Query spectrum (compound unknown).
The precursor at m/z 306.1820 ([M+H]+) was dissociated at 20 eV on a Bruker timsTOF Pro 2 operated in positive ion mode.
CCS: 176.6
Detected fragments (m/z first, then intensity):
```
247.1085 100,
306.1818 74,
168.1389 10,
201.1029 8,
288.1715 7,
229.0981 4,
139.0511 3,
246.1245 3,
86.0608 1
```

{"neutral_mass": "305.1739", "precursor_ion": "C16H24N3O3+", "fragments": "288.1715 C16H22N3O2+, 247.1085 C13H15N2O3+, 229.0981 C13H13N2O2+, 201.1029 C12H13N2O+, 168.1389 C10H18NO+", "neutral_losses": "H2O (water) to 288.1715", "formula": "C16H23N3O3", "rdbe": "7", "groups": "carboxylic acid; amide; aniline nitrogen; pyridine", "smiles": "C1C(Nc2cccc(C(=O)O)n2)CCCC1C(=O)NC(C)C", "name": "6-({3-[(propan-2-yl)carbamoyl]cyclohexyl}amino)pyridine-2-carboxylic acid"}
